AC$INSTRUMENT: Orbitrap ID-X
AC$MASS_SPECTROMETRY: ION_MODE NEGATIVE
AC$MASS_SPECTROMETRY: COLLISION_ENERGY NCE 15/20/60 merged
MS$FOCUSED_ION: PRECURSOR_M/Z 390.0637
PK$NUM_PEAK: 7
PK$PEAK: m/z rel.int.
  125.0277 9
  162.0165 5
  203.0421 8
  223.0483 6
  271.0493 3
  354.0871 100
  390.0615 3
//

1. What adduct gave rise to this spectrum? [M+Cl]-
2. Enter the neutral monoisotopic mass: 355.0944
3. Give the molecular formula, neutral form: C16H13F4N3O2
4. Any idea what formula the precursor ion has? C16H13ClF4N3O2-
5. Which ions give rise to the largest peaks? 354.0871 C16H12F4N3O2-, 223.0483 C11H6F3N2-
6. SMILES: NC1(C(=O)Nc2ccc(Oc3ccc(C(F)(F)F)cn3)c(F)c2)CC1
